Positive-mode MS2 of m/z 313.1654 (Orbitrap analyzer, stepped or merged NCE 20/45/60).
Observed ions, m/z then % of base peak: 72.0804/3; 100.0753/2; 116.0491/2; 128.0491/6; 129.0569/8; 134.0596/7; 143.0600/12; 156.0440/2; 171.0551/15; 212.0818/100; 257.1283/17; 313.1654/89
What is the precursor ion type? [M+H]+. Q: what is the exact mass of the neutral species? 312.1586. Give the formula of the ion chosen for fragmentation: C17H21N4O2+. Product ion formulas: 212.0818 C12H10N3O+; 129.0569 C9H7N+; 128.0491 C9H6N+. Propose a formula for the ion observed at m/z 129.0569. C9H7N+. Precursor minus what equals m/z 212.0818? C5H11NO. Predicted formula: C17H20N4O2. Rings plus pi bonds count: 10. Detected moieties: amide, benzene ring, indole. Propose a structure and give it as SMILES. CCN(CC)C(=O)Cn1ccc2ccc(-c3nnc(C)o3)cc21.
